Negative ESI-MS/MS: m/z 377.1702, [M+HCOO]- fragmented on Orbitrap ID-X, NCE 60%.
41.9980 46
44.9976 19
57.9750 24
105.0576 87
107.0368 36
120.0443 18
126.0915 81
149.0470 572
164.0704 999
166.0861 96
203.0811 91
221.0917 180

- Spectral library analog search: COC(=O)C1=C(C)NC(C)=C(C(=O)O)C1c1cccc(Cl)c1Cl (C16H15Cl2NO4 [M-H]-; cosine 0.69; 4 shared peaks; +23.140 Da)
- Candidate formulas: C8H26Cl2N10 (+0.3 ppm), C18H27ClF2O (+0.4 ppm), C12H25N6O3P (-1.7 ppm), C16H23F3N2O2 (+2.5 ppm), C18H24N2O4 (-4.8 ppm); 18 CHNOPSFCl formulas within 5 ppm
- What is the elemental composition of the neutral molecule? C18H24N2O4
- Fingerprint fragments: 41.9980 = cyanate
- Structure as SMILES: COC(=O)c1ccc(NC(=O)CNC(=O)C2CCCCC2)c(C)c1
- Name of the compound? Methyl 4-(2-(cyclohexanecarboxamido)acetamido)-3-methylbenzoate
